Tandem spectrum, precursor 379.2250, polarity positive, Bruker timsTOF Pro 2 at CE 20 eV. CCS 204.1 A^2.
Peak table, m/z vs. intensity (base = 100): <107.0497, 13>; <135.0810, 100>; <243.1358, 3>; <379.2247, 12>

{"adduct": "[M+H]+", "formula": "C21H26N6O", "fragments": "243.1358 C12H15N6+, 135.0810 C9H11O+, 107.0497 C7H7O+", "rdbe": "12", "groups": "tertiary amine; benzene ring; piperazine; imidazole; pyrimidine", "smiles": "CCOc1ccc(CN2CCN(c3ncnc4c3ncn4C3CC3)CC2)cc1"}
